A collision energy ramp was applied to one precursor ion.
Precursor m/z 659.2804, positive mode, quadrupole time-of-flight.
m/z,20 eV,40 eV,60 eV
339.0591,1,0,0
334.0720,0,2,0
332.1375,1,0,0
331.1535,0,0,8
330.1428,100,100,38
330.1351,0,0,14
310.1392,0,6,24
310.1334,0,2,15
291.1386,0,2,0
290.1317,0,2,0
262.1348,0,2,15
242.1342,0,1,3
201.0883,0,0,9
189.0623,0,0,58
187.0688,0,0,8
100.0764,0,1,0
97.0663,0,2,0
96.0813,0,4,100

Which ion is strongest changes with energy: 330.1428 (C15H19F3N3O2+) at the low end, 96.0813 (C6H10N+) at the high end.
Ion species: [2M+H]+. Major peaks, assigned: 330.1428 C15H19F3N3O2+, 262.1348 C14H17FN3O+, 96.0813 C6H10N+. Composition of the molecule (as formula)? C15H18F3N3O2. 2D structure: O=C(C1CCc2[nH]nc(C(F)(F)F)c2C1)N1CC(O)(C2CC2)C1.
